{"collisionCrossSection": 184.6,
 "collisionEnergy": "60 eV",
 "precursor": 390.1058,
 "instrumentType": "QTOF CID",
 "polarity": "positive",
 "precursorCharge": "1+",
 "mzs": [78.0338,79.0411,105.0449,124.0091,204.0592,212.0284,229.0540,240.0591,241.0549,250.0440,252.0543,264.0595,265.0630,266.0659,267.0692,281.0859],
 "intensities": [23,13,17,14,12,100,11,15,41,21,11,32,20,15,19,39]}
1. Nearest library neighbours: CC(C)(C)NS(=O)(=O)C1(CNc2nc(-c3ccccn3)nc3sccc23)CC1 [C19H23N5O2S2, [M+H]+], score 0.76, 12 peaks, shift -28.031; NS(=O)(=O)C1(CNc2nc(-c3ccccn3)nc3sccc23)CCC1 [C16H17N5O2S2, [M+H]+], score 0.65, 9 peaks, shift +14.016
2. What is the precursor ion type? [M+H]+
3. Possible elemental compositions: C17H19N5O2S2 (+1.3 ppm), C14H15ClF3N7O (+1.7 ppm), C21H18ClF2NO2 (-2.3 ppm), C24H20ClNS (-5.1 ppm), C27H13F2N (-7.9 ppm); 157 CHNOPSFCl formulas within 10 ppm
4. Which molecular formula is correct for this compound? C17H19N5O2S2
5. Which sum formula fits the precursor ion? C17H20N5O2S2+
6. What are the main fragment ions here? 281.0859 C15H13N4S+, 264.0595 C15H10N3S+, 241.0549 C12H9N4S+, 212.0284 C11H6N3S+, 78.0338 C5H4N+
7. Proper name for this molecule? N,N-dimethyl-1-({[2-(pyridin-2-yl)thieno[2,3-d]pyrimidin-4-yl]amino}methyl)cyclopropane-1-sulfonamide
8. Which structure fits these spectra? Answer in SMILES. CN(C)S(=O)(=O)C1(CNc2nc(-c3ccccn3)nc3sccc23)CC1
